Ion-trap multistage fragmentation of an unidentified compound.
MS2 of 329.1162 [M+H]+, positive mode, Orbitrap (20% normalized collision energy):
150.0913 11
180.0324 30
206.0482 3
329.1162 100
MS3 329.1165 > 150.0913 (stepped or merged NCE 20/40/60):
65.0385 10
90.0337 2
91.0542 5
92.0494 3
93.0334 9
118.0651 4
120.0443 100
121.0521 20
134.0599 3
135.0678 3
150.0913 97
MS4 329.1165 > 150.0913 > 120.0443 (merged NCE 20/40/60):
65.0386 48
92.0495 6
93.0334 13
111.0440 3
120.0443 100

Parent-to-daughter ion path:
C17H18ClN4O+ -(C8H6ClN3)-> C9H12NO+ -(C2H6)-> C7H6NO+
{"formula": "C17H17ClN4O", "smiles": "COc1ccccc1N1CCN(c2ncc(C#N)cc2Cl)CC1"}
